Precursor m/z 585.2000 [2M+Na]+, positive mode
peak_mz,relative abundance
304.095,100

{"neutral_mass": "281.1052", "formula": "C17H15NO3", "instrument": "Bruker timsTOF Pro 2", "collision_energy": "40 eV", "ccs": "237.1"}
